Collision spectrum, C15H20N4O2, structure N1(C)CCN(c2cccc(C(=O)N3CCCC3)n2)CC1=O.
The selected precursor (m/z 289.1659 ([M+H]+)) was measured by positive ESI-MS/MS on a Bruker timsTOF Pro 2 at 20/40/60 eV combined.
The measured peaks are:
289.167 100 C15H21N4O2+
162.103 85 C9H12N3+
218.130 16 C12H16N3O+
160.088 14 C9H10N3+
261.172 13 C14H21N4O+
190.098 12 C10H12N3O+
218.093 6 C11H12N3O2+
146.072 6 C8H8N3+
204.114 4 C11H14N3O+
119.061 4 C7H7N2+
105.046 3 C6H5N2+
147.080 3
121.077 3 C7H9N2+
232.145 3 C13H18N3O+
107.061 2 C6H7N2+
CCS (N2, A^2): 170.3
